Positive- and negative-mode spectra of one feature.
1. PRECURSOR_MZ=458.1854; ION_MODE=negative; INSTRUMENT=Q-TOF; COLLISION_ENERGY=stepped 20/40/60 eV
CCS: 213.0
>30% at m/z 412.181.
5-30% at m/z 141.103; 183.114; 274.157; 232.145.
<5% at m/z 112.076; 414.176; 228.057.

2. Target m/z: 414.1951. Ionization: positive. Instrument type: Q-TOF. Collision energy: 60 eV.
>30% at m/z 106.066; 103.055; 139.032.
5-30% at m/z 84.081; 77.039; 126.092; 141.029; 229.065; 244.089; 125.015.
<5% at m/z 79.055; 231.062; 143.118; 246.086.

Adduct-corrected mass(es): 413.1872 from 458.1854 as [M+HCOO]-; 413.1878 from 414.1951 as [M+H]+.
Based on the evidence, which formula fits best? C23H28ClN3O2. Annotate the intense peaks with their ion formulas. from the [M+HCOO]- precursor, 412.181 C23H27ClN3O2-, 274.157 C15H20N3O2-, 232.145 C13H18N3O-, 183.114 C9H15N2O2-, 141.103 C7H13N2O-. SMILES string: Clc1ccc(C(C)N(CC(=O)NC2CCN(C(C)=O)CC2)c2ccccc2)cc1.
